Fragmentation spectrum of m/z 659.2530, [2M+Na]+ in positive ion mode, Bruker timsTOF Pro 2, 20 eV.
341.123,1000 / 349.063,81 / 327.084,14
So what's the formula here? C15H18N4O4. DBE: 9.
